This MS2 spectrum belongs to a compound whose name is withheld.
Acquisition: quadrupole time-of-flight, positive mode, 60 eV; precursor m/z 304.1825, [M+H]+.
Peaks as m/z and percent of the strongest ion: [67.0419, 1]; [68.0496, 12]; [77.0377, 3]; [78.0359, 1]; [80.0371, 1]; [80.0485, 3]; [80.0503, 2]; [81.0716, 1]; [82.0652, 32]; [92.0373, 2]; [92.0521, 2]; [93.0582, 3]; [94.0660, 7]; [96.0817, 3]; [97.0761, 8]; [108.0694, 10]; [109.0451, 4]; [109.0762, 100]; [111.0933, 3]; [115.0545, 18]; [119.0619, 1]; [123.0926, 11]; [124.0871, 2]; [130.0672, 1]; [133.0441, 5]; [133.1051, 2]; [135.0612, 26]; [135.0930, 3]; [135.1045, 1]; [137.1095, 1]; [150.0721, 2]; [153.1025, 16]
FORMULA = C17H22FN3O
NAME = 2-(4-{[(4-fluoro-2,3-dihydro-1H-inden-1-yl)amino]methyl}-3,5-dimethyl-1H-pyrazol-1-yl)ethan-1-ol
SMILES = Cc1nn(CCO)c(C)c1CNC1CCc2c(F)cccc21
